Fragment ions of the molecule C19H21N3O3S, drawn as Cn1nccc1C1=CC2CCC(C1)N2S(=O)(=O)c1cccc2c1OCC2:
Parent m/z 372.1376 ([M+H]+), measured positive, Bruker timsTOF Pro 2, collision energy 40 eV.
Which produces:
91.0552:20[C7H7+] 95.0613:8 107.0592:4[C6H7N2+] 119.0493:36[C8H7O+] 123.0928:5[C7H11N2+] 133.0774:9[C8H9N2+] 134.0839:16[C8H10N2+] 135.0446:14 146.0839:7[C9H10N2+] 147.0927:40[C9H11N2+] 159.0906:4[C10H11N2+] 160.0883:38[C9H10N3+] 161.1090:26 162.1156:100[C10H14N2+] 173.1080:62[C11H13N2+] 174.1036:83[C10H12N3+] 183.0118:47[C8H7O3S+] 188.1193:17[C11H14N3+] 189.1261:34 372.1386:91[C19H22N3O3S+]
CCS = 187.7
